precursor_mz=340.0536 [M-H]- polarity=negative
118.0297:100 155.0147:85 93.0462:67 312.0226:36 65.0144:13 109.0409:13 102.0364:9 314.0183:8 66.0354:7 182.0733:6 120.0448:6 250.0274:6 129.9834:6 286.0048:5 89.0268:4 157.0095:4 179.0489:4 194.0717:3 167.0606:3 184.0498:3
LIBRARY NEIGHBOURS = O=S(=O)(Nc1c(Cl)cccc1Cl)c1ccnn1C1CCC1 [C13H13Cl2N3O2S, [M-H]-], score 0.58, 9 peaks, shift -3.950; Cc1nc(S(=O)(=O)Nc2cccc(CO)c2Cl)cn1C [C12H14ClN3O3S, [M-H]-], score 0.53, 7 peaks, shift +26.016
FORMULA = C14H16ClN3O3S
GROUPS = alcohol, aniline nitrogen, sulfonamide, benzene ring, pyrazole, aryl chloride
SMILES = O=S(=O)(Nc1cccc(CO)c1Cl)c1ccnn1C1CCC1
NAME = N-[2-chloro-3-(hydroxymethyl)phenyl]-1-cyclobutyl-1H-pyrazole-5-sulfonamide
INSTRUMENT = Bruker timsTOF Pro 2
COLLISION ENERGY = 60 eV
CCS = 172.5
